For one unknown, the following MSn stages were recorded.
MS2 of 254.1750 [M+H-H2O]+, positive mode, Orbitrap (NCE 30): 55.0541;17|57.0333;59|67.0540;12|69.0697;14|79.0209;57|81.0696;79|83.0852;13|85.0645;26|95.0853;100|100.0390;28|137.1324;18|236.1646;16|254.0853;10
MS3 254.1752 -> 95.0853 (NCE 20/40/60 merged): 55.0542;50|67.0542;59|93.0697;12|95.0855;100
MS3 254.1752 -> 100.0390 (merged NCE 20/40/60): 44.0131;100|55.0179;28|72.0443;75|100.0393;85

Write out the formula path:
C14H24NO3+ -(C7H13NO3)-> C7H11+
C14H24NO3+ -(C10H18O)-> C4H6NO2+
Question: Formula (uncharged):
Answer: C14H25NO4
Question: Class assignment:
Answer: Lipids and lipid-like molecules > Fatty Acyls > Fatty amides
Question: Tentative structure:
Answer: CCCCCCCC(=O)C(C)NC(=O)CCC(=O)O
